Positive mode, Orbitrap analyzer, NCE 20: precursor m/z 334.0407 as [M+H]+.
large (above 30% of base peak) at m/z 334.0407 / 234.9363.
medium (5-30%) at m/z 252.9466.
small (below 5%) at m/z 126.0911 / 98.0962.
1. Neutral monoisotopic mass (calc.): 333.0338
2. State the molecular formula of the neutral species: C11H16IN3O
3. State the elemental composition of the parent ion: C11H17IN3O+
4. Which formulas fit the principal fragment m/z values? 234.9363 C5H4IN2O+
5. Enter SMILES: CC1CCCN(C(=O)c2nn(C)cc2I)C1
